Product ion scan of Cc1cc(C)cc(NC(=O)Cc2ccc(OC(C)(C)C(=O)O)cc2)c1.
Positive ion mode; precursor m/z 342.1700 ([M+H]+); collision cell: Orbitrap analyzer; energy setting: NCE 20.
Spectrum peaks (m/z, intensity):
#M/Z;int;Annotation
87.0441;22;C4H7O2+
122.0966;107;C8H12N+
256.1337;1000;C16H18NO2+
296.1652;296;C19H22NO2+
342.1702;426;C20H24NO4+
